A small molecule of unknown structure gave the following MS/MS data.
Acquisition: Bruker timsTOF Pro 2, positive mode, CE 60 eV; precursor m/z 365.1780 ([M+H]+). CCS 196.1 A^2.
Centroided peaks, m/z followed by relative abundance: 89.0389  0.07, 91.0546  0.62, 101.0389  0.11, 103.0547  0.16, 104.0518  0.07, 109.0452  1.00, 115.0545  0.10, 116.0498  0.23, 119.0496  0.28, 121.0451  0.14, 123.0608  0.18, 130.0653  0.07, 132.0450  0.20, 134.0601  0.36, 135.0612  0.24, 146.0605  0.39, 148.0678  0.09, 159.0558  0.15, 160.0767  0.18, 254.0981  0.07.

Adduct [M+H]+ -> M = 365.1780 - 1.0073 = 364.1707 Da
Even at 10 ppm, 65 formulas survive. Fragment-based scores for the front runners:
C18H22F2N4O2 -1.0 ppm, 98%
C21H21FN4O +2.2 ppm, 98%
C19H26FN2O2P -2.4 ppm, 97%
C20H26ClFN2O -2.9 ppm, 97%
C11H19F3N10O +3.3 ppm, 97%
Although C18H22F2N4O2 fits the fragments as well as C21H21FN4O does, the formula is C21H21FN4O (+2.2 ppm, RDBE 13).
Going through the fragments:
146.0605 C9H8NO+, loss of C12H14FN3
134.0601 C8H8NO+, loss of C13H14FN3
119.0496 C8H7O+, loss of C13H15FN4
109.0452 C7H6F+, loss of C14H16N4O; fluorobenzyl
91.0546 C7H7+, loss of C14H15FN4O; benzyl/tropylium
Structural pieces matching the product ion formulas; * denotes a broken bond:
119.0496 *Cc1ccccc1C(*)=O
109.0452 *C(*)c1ccc(F)cc1
91.0546 *Cc1ccccc1*
Final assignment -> 1-({2-[4-(4-fluorophenyl)-2-methylpyrrolidine-1-carbonyl]phenyl}methyl)-1H-1,2,4-triazole, C21H21FN4O, CC1CC(c2ccc(F)cc2)CN1C(=O)c1ccccc1Cn1cncn1
Stereochemistry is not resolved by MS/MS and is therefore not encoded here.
